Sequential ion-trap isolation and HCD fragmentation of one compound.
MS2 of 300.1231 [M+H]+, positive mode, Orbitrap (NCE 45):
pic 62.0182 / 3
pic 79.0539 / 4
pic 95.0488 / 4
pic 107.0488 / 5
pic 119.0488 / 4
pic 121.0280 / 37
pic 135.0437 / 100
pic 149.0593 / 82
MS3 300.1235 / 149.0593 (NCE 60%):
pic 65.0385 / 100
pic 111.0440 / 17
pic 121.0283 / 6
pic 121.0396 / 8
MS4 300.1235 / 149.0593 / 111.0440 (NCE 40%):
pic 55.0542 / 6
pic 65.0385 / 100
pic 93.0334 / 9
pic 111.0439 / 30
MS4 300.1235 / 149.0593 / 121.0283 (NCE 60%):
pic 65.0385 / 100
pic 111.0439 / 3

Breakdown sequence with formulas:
C17H18NO4+, minus C8H9NO2 gives C9H9O2+, minus C3H2 gives C6H7O2+
C17H18NO4+, minus C8H9NO2 gives C9H9O2+, minus C2H4 gives C7H5O2+
- Elemental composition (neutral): C17H17NO4
- Molecular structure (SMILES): CCOc1ccc(C(=O)NCc2cccc(C(=O)O)c2)cc1
